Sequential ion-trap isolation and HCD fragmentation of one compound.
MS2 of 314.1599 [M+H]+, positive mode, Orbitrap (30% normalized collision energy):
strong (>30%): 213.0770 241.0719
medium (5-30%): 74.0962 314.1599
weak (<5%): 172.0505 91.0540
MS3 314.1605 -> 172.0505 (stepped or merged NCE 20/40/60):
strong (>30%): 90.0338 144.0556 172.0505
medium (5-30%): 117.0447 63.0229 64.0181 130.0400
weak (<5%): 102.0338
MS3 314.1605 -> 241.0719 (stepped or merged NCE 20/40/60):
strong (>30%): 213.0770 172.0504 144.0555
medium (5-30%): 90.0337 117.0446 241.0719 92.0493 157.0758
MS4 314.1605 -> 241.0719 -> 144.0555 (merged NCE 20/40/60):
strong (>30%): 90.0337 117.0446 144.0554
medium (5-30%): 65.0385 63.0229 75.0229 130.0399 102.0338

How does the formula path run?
C16H20N5O2+ -(C4H11N)-> C12H9N4O2+
1. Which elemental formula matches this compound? C16H19N5O2
2. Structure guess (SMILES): CCN(CC)C(=O)Cn1c(=O)c2nnc(C)n2c2ccccc21
